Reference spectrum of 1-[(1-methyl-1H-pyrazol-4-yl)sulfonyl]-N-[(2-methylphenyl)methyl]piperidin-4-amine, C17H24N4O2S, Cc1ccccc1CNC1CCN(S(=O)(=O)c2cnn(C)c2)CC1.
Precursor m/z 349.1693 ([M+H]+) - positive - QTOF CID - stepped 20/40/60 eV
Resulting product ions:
77.039:8[C6H5+] 79.055:7[C6H7+] 103.055:6[C8H7+] 105.070:100[C8H9+] 145.007:4[C4H5N2O2S+] 187.124:2[C12H15N2+] 349.170:16[C17H25N4O2S+]
Ion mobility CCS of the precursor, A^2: 183.6
